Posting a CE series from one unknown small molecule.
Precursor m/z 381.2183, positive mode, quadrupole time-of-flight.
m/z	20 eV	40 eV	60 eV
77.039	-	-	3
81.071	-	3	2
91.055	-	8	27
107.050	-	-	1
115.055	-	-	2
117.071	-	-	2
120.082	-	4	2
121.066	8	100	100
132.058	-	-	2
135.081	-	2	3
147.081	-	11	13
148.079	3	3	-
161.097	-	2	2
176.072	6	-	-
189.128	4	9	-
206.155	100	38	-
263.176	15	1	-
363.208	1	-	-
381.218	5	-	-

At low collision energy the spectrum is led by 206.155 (C13H20NO+); at high energy, 121.066 (C8H9O+) takes over.
adduct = [M+H]+
fragments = 263.176 C15H23N2O2+; 206.155 C13H20NO+; 147.081 C10H11O+; 121.066 C8H9O+; 91.055 C7H7+
formula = C23H28N2O3
smiles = C1(c2ccc(OC)cc2)CCCCCN1C(=O)CNC(=O)Cc1ccccc1
